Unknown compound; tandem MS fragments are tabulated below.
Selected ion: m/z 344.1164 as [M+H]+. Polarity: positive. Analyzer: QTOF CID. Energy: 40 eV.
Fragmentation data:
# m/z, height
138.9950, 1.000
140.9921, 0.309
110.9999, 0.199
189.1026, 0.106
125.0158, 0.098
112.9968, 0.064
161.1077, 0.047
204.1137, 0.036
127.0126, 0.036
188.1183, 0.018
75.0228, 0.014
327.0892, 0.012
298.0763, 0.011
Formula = C18H18ClN3O2
Smiles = NC(=O)c1ccc(N2CCCC2)c(NC(=O)c2ccc(Cl)cc2)c1
